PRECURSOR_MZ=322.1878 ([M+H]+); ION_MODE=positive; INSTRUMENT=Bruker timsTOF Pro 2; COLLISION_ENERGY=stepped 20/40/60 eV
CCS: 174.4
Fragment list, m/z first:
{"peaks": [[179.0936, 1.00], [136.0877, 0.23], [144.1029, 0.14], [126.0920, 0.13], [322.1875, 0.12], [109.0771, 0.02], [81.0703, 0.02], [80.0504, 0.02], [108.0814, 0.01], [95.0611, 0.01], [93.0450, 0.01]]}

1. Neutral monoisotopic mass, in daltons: 321.1801
2. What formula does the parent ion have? C15H24N5O3+
3. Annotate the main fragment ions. 179.0936 C8H11N4O+; 144.1029 C7H14NO2+; 136.0877 C7H10N3+
4. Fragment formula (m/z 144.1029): C7H14NO2+
5. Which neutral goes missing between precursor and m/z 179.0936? C7H13NO2
6. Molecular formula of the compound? C15H23N5O3
7. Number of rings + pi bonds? 7
8. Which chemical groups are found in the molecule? carboxylic acid, urea, piperidine, pyrimidine
9. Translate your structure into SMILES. CN(C)c1nccc(CNC(=O)N2CCCC(CC(=O)O)C2)n1
10. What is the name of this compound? 2-[1-({[2-(dimethylamino)pyrimidin-4-yl]methyl}carbamoyl)piperidin-3-yl]acetic acid
